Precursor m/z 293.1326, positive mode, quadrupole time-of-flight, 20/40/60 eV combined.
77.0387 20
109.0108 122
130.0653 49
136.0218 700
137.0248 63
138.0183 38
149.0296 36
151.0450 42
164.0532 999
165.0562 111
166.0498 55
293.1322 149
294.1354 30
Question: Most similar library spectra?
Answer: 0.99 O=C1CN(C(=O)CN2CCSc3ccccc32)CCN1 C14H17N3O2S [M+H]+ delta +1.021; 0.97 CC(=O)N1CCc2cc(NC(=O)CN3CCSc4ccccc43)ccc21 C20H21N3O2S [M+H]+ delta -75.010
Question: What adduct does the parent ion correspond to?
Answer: [M+H]+
Question: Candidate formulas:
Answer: C15H20N2O2S (+2.7 ppm), C20H17FO (-3.5 ppm), C10H21ClN6S (+5.6 ppm), C17H21ClO2 (+7.9 ppm), C8H17FN8OS (+7.9 ppm); 29 CHNOPSFCl formulas within 10 ppm
Question: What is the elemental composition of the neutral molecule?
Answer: C15H20N2O2S
Question: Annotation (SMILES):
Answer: CC1CN(C(=O)CN2CCSc3ccccc32)CCO1
Question: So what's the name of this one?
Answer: 2-(3,4-dihydro-2H-1,4-benzothiazin-4-yl)-1-(2-methylmorpholin-4-yl)ethan-1-one
